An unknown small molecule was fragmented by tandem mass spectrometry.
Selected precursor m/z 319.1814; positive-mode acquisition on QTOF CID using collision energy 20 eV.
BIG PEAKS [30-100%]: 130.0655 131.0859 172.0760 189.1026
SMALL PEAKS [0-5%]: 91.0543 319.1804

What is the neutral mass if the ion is [M+H]+? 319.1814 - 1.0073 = 318.1741 Da.
With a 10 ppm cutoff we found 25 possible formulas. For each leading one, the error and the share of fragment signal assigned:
C18H23FN2O2 -0.7 ppm, 100%
C21H22N2O +2.9 ppm, 100%
C18H26N2OS -7.7 ppm, 100%
Result: C21H22N2O (+2.9 ppm, RDBE 12). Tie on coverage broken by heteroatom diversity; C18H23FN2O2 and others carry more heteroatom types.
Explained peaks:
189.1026 C11H13N2O+, loss of C10H10
172.0760 C11H10NO+, loss of C10H13N
131.0859 C10H11+, loss of C11H12N2O
130.0655 C9H8N+, loss of C12H15NO; indolylmethyl (quinolinium)
Structure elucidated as O=C(CCc1c[nH]c2ccccc12)NC1CCCc2ccccc21; its formula is C21H22N2O.
